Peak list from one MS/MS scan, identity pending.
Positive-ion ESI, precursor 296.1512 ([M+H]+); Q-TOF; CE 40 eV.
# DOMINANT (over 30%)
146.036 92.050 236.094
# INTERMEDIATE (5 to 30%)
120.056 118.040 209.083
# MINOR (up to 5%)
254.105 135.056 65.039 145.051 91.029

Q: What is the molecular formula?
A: C16H17N5O
Q: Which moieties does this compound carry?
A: amide; pyridine; imidazole; pyrimidine
Q: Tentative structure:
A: CC(C)N(Cc1ccccn1)C(=O)c1cn2cccnc2n1
